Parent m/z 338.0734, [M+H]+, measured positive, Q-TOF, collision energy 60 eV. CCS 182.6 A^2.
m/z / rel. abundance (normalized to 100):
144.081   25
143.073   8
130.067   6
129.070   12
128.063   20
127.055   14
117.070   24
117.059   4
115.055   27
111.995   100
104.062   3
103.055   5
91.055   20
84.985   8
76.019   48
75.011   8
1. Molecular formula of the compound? C15H16ClN3O2S
2. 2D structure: NC1CN(S(=O)(=O)c2cncc(Cl)c2)CC1c1ccccc1
